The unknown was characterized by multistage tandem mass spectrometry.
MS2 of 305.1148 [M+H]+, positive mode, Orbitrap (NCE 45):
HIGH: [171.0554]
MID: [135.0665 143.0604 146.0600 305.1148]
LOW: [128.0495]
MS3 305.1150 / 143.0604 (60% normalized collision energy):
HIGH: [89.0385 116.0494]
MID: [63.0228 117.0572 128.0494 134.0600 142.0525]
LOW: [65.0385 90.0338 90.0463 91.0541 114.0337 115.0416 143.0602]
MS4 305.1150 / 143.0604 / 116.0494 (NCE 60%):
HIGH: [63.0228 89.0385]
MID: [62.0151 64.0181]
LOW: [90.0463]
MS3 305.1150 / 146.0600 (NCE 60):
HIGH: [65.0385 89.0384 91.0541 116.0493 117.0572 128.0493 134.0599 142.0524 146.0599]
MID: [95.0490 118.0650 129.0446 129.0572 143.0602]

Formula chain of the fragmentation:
C16H13N6O+, minus C7H6N4O gives C9H7N2+, minus CHN gives C8H6N+
formula: C16H12N6O
smiles: Cc1nnc2ccc(C(=O)Nc3cccc4ncccc34)nn12
